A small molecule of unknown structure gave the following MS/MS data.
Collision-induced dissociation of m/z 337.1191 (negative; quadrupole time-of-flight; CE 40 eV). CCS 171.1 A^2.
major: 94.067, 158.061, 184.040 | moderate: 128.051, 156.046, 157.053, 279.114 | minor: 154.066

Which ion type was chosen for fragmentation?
[M-H]-
Which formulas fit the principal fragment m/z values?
184.040 C11H6NO2-; 158.061 C10H8NO-; 94.067 C6H8N-
What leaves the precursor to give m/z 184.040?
C8H11NO2
Predicted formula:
C19H18N2O4
Double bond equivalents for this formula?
12
What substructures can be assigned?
carboxylic acid; amide; benzene ring
Connectivity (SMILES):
Cc1cc(C(=O)Nc2ccc(OCC(=O)O)c3ccccc23)c(C)[nH]1
